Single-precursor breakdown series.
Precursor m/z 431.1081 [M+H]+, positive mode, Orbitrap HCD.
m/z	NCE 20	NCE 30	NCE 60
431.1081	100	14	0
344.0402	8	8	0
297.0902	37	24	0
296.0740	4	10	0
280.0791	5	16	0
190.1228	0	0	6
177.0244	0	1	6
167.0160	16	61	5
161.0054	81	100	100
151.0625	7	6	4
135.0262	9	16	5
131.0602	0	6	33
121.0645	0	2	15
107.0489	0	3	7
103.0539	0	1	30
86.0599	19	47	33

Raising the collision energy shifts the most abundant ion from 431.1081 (C21H23N2O4S2+) to 161.0054 (C9H5OS+).
formula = C21H22N2O4S2
smiles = O=S(=O)(c1ccc(CCNC(=O)c2cc3ccccc3s2)cc1)N1CCOCC1
